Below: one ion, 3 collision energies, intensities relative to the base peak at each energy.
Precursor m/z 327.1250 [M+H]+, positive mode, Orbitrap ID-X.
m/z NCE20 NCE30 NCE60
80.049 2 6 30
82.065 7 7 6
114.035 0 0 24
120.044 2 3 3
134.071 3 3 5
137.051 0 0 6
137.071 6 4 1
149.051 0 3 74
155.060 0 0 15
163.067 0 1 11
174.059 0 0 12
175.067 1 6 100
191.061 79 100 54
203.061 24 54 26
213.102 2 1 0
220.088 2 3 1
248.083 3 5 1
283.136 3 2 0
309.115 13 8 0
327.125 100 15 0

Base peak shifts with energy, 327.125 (C17H16FN4O2+) first, then 175.067 (C10H8FN2+) at the top of the ramp.
{"fragments": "309.115 C17H14FN4O+, 203.061 C11H8FN2O+, 191.061 C10H8FN2O+, 175.067 C10H8FN2+, 174.059 C10H7FN2+, 163.067 C9H8FN2+, 155.060 C10H7N2+, 149.051 C8H6FN2+", "formula": "C17H15FN4O2", "smiles": "O=C(Cn1cccc1)N1CCc2nc3ccc(F)cn3c(=O)c2C1"}
